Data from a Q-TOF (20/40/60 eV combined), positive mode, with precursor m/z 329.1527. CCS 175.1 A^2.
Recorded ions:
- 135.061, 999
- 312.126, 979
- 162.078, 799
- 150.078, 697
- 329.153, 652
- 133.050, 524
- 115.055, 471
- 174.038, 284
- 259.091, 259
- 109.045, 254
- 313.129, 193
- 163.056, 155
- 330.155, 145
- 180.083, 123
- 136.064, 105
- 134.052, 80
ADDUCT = [M+H]+
FORMULA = C16H17FN6O
SMILES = Cn1ncc2c(NCC(Cc3ccc(F)cc3)C(N)=O)ncnc21
